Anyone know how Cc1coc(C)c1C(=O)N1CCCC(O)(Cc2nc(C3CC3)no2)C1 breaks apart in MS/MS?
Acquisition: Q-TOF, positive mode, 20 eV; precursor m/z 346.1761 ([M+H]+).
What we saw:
m/z (Th) | Abund | annotation
:--- | :--- | :---
123.045 | 1.000 | C7H7O2+
346.177 | 0.270 | C18H24N3O4+
206.129 | 0.213 | C11H16N3O+
328.166 | 0.115 | C18H22N3O3+
250.119 | 0.023 | C12H16N3O3+
96.081 | 0.021 | C6H10N+
